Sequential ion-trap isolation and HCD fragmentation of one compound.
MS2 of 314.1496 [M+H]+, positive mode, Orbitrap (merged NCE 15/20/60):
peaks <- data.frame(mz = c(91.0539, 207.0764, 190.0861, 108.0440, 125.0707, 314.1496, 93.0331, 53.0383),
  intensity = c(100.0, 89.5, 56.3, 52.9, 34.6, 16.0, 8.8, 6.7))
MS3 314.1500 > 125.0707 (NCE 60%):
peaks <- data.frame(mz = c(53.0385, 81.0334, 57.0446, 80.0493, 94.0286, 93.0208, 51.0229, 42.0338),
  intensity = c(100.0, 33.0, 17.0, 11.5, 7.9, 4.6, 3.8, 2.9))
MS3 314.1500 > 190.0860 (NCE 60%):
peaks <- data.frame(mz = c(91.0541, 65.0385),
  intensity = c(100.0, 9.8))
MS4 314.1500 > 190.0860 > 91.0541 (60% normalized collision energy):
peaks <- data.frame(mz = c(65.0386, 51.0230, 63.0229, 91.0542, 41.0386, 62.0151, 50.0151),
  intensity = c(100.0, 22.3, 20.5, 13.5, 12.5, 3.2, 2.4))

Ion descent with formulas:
C17H20N3O3+ -(C11H11NO2)-> C6H9N2O+
C17H20N3O3+ -(C6H8N2O)-> C11H12NO2+ -(C4H5NO2)-> C7H7+
Formula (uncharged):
C17H19N3O3
Which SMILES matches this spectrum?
CC(=NNC(=O)CCC(=O)NCc1ccccc1)c1ccco1
